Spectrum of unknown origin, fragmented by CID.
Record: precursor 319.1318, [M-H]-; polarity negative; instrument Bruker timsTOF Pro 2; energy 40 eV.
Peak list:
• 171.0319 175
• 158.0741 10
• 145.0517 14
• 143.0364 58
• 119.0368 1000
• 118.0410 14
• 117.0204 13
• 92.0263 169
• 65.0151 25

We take [M-H]-, so the intact neutral weighs 319.1318 + 1.0073 = 320.1391 Da.
Accurate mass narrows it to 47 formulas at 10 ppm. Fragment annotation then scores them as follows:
C17H16N6O +1.6 ppm, 100%
C14H17FN6O2 -2.0 ppm, 100%
C16H20N2O5 +5.8 ppm, 100%
The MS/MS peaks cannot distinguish C17H16N6O from C16H20N2O5. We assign C17H16N6O (+1.6 ppm error, RDBE 13).
Product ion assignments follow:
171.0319 C8H3N4O-, loss of C9H12N2
143.0364 C7H3N4-, loss of C10H12N2O
119.0368 C5H3N4-, loss of C12H12N2O
92.0263 C4H2N3-, loss of C13H13N3O
Here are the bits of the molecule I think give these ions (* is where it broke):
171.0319 *C(=O)CC(*)Nc1cnc(C#N)cn1
143.0364 *CC(*)Nc1cnc(C#N)cn1
119.0368 *Nc1cnc(C#N)cn1
92.0263 *Nc1cnc(*)cn1
Everything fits 5-{[(2S,3R)-1-cyclopropyl-5-oxo-2-(pyridin-3-yl)pyrrolidin-3-yl]amino}pyrazine-2-carbonitrile, C17H16N6O, SMILES c1ccncc1C1C(Nc2cnc(C#N)cn2)CC(=O)N1C1CC1.
